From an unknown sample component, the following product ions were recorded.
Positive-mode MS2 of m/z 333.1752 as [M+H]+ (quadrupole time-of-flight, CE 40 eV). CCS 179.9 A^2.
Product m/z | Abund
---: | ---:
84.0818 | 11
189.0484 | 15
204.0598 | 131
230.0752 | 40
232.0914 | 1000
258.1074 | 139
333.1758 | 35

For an [M+H]+ ion, the uncharged species has mass 333.1752 - 1.0073 = 332.1679 Da.
Mass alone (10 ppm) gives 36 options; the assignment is C17H24N4OS, error +2.5 ppm, RDBE 8.
Can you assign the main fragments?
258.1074 C14H16N3S+, loss of C3H9NO
232.0914 C12H14N3S+, loss of C5H11NO
230.0752 C12H12N3S+, loss of C5H13NO
204.0598 C10H10N3S+, loss of C7H15NO
Answer: C17H24N4OS, c12ncnc(N3CCN(CC(C)O)CC3)c1c1c(s2)CCCC1
